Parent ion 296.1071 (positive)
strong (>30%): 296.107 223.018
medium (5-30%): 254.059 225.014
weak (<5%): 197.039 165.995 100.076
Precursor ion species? [M+H]+
Neutral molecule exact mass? 295.0991
Molecular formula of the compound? C13H17N3O3S
Losses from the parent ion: C3H6 (propene) to 254.059
Substructures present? amide, thiophene, pyrimidine
Report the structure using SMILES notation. CC(C)N(C)C(=O)c1cc2c(=O)n(C)c(=O)n(C)c2s1
Identify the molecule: N,1,3-trimethyl-2,4-dioxo-N-(propan-2-yl)-1H,2H,3H,4H-thieno[2,3-d]pyrimidine-6-carboxamide
MS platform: Bruker timsTOF Pro 2
Collision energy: 20 eV
CCS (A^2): 168.0
